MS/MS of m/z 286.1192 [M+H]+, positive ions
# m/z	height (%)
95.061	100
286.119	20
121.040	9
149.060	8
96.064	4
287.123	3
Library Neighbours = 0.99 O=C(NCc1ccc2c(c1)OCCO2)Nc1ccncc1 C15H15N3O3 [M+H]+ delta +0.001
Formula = C15H15N3O3
Precursor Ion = C15H16N3O3+
Fragments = 149.060 C9H9O2+, 121.040 C6H5N2O+, 95.061 C5H7N2+
Groups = urea; benzene ring; pyridine
Smiles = O=C(NCc1cccc2c1OCCO2)Nc1ccncc1
Instrument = Bruker timsTOF Pro 2
Collision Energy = 20 eV
Ccs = 170.9
